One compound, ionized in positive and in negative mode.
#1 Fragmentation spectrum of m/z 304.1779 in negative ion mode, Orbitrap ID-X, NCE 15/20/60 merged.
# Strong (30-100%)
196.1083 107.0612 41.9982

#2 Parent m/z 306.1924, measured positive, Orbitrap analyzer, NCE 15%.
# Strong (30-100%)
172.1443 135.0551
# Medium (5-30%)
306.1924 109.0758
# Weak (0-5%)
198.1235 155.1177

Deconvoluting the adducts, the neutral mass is 305.1852 from 304.1779 as [M-H]-, 305.1851 from 306.1924 as [M+H]+.
Candidate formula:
C15H23N5O2
Assigned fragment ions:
from the [M-H]- precursor, 196.1083 C9H14N3O2-; 107.0612 C6H7N2-; 41.9982 CNO-
Elucidated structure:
CNC(=O)CN1CCC(NC(=O)Nc2ccnc(C)c2)CC1
